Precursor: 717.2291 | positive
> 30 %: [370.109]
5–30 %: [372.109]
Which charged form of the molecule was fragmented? [2M+Na]+. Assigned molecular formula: C18H21NO4S. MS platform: Bruker timsTOF Pro 2. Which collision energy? 40 eV. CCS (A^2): 265.3.
